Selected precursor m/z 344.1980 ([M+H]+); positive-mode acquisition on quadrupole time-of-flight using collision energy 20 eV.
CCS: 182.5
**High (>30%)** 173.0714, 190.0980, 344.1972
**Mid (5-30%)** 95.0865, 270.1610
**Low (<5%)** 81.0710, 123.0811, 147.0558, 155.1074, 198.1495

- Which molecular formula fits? C19H25N3O3
- Substructures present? ester, methoxy, secondary amine, benzene ring, pyrimidine
- Predicted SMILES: COC(=O)CC1(NCCn2cnc3ccccc3c2=O)CCCCC1
- Assigned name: methyl 2-(1-{[2-(4-oxo-3,4-dihydroquinazolin-3-yl)ethyl]amino}cyclohexyl)acetate
